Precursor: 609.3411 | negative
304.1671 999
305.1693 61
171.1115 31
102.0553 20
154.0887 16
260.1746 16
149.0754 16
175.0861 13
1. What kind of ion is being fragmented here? [2M-H]-
2. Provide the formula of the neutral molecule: C16H23N3O3
3. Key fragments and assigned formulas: 304.1671 C16H22N3O3-
4. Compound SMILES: CCN(CC(=O)O)C1CC(NC(=O)CCc2ccncc2)C1
5. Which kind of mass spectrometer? Bruker timsTOF Pro 2
6. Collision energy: 20/40/60 eV combined
7. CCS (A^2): 248.8
